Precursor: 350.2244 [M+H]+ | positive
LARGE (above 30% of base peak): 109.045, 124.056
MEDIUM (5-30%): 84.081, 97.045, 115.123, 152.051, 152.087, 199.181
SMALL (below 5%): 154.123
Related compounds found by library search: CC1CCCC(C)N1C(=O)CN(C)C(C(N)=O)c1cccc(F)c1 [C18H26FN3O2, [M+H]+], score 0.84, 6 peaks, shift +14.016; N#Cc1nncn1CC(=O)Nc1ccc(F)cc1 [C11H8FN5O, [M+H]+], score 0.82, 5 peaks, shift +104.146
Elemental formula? C19H28FN3O2
Any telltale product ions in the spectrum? 109.045 = fluorobenzyl
Name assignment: 2-(4-fluorophenyl)-2-{methyl[(1-pentanoylpyrrolidin-3-yl)methyl]amino}acetamide
Compound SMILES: CCCCC(=O)N1CCC(CN(C)C(C(N)=O)c2ccc(F)cc2)C1
MS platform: Bruker timsTOF Pro 2
Which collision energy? 40 eV
Collision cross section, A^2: 182.7
